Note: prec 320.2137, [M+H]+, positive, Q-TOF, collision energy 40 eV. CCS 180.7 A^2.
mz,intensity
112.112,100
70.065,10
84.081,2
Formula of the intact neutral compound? C18H26FN3O
What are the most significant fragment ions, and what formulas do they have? 112.112 C7H14N+; 70.065 C4H8N+
Loss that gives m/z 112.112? C11H13FN2O
Fingerprint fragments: 70.065 = pyrrolinium (proline/pyrrolidine immonium)
List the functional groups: amide, tertiary amine, aniline nitrogen, benzene ring, pyrrolidine, aryl fluoride
Proposed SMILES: CCCN1CCCC1C(=O)Nc1cc(F)cc(N2CCCC2)c1
